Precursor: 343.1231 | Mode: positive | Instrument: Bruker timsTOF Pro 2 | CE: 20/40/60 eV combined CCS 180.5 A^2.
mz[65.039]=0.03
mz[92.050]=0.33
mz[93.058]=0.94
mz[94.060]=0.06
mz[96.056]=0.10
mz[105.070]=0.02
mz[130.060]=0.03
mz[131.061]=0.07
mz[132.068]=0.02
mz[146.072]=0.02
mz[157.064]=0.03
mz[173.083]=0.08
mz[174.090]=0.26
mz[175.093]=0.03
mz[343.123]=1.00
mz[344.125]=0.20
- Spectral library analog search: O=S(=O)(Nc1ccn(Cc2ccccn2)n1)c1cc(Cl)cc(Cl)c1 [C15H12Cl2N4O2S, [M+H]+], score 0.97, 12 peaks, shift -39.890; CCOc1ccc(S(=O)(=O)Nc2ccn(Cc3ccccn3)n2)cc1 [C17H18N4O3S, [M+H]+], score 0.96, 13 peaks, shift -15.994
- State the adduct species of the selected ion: [M+H]+
- Neutral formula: C17H18N4O2S
- Annotation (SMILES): CCc1ccc(S(=O)(=O)Nc2ccn(Cc3ccccn3)n2)cc1
